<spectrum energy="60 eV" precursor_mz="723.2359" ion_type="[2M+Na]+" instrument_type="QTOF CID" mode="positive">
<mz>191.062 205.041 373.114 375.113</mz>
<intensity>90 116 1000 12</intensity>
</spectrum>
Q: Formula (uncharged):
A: C16H22N4OS2
Q: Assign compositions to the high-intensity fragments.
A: 205.041 C8H10N2NaOS+; 191.062 C8H12N2NaS+
Q: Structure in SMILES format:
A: s1ccnc1C1CCN(C(=O)NCCc2csc(CC)n2)CC1
